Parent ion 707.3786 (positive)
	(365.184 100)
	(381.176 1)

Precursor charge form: [2M+Na]+. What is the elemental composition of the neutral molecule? C20H26N2O3. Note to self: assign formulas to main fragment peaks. 365.184 C20H26N2NaO3+. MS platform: Bruker timsTOF Pro 2. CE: stepped 20/40/60 eV. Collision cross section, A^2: 255.9.
